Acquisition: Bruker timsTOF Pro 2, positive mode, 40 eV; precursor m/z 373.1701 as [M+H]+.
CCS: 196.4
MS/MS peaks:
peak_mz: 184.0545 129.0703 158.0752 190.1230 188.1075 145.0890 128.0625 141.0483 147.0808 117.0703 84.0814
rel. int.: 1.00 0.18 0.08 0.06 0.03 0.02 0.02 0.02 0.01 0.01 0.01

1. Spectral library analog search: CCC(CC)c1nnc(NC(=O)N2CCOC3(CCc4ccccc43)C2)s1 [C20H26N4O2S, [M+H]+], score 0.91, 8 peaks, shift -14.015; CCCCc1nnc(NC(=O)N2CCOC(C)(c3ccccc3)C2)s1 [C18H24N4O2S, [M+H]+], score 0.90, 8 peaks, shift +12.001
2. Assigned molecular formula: C19H24N4O2S
3. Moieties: urea, benzene ring, morpholine
4. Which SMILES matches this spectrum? c1(NC(=O)N2CCOC3(CCc4ccccc43)C2)nnc(CCCC)s1
